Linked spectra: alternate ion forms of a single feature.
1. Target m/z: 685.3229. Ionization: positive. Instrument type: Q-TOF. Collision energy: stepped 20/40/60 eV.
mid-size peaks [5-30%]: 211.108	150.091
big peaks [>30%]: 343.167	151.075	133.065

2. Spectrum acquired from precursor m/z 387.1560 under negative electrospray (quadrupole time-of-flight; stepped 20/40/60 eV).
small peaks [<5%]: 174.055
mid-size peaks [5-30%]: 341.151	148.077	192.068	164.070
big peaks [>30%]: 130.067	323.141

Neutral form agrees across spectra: 342.1578 from 685.3229 as [2M+H]+, 342.1578 from 387.1560 as [M+HCOO]-.
1. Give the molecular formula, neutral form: C19H22N2O4
2. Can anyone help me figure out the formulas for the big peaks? from the [2M+H]+ precursor, 343.167 C19H23N2O4+, 211.108 C10H15N2O3+, 151.075 C9H11O2+, 150.091 C9H12NO+, 133.065 C9H9O+
3. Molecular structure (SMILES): COc1ccc(CNC(=O)NC2c3ccccc3CC2O)cc1OC
